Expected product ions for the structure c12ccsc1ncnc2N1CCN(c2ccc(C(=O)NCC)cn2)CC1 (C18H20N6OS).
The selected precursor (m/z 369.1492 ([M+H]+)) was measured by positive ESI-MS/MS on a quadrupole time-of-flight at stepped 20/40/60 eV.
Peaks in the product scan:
HIGH (30-100%): 204.0594 [C10H10N3S+], 324.0919 [C16H14N5OS+] | MID (5-30%): 135.0016 [C6H3N2S+], 147.0558 [C8H7N2O+], 151.0326, 178.0438 [C8H8N3S+], 205.0580, 218.1290 [C12H16N3O+], 369.1500 [C18H21N6OS+] | LOW (0-5%): 145.0761 [C9H9N2+], 175.0871 [C10H11N2O+], 192.1137 [C10H14N3O+]
